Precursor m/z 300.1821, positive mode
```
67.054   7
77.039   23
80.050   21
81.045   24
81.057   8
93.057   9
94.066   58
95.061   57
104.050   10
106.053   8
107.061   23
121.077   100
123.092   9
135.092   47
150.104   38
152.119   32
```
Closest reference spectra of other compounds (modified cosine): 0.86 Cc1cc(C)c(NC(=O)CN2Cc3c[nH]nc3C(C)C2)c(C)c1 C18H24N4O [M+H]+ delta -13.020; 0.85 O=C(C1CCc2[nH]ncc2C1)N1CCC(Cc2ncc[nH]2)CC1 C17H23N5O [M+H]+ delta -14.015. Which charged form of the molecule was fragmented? [M+H]+. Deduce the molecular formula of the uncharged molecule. C16H21N5O. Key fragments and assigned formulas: 152.119 C8H14N3+; 150.104 C8H12N3+; 135.092 C8H11N2+; 121.077 C7H9N2+; 107.061 C6H7N2+; 95.061 C5H7N2+; 94.066 C6H8N+; 81.045 C4H5N2+. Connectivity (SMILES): [nH]1cnc(C2CCN(C(=O)C3CCc4cn[nH]c4C3)CC2)c1. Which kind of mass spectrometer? Bruker timsTOF Pro 2. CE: 60 eV. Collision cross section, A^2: 167.3.
